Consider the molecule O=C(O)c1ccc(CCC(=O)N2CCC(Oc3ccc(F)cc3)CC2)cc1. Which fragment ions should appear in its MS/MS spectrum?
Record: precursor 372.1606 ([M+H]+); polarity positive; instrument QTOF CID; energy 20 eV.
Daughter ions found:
mz,intensity,formula
84.0816,462,C5H10N+
149.0601,52,C9H9O2+
196.1137,561,C11H15FNO+
260.1285,361,C15H18NO3+
354.1508,50,C21H21FNO3+
372.1612,999,C21H23FNO4+
